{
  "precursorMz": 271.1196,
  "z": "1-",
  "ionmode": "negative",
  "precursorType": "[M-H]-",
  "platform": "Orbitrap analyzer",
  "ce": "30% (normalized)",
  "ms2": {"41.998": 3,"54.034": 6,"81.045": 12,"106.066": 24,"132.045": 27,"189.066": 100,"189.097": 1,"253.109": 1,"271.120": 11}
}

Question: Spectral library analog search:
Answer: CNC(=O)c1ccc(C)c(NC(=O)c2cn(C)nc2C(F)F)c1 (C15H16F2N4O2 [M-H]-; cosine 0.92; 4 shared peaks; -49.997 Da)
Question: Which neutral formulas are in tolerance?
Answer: C14H16N4O2 (-1.7 ppm), C6H18ClFN8O (-2.7 ppm), C11H22F2O3S (+4.1 ppm); 9 CHNOPSFCl formulas within 5 ppm
Question: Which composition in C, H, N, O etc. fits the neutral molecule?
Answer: C14H16N4O2
Question: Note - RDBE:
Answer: 9
Question: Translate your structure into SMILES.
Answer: n1ccc(C(=O)Nc2cc(C(=O)NC)ccc2C)n1C
